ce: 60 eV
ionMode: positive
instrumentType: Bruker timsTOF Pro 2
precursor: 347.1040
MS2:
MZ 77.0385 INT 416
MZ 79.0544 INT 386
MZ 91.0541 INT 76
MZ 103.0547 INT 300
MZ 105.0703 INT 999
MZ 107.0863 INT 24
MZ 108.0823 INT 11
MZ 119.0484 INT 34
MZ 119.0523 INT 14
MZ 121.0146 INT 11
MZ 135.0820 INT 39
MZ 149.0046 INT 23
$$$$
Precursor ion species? [M+Na]+
Write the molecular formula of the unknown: C15H20N2O4S
Identify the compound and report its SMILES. COc1ccc(C)cc1CS(=O)(=O)Cc1nnc(C(C)C)o1
